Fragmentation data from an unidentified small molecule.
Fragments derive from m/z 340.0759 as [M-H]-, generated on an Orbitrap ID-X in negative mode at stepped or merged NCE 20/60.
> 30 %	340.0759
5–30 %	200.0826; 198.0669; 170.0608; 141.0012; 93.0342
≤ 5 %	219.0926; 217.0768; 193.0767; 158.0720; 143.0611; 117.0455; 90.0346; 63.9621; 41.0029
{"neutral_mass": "341.0834", "precursor_ion": "C17H14N3O3S-", "fragments": "200.0826 C11H10N3O-; 198.0669 C11H8N3O-; 141.0012 C6H5O2S-", "formula": "C17H15N3O3S", "rdbe": "12", "groups": "aniline nitrogen, sulfonamide, benzene ring", "smiles": "Cn1nc(-c2ccccc2NS(=O)(=O)c2ccccc2)ccc1=O"}
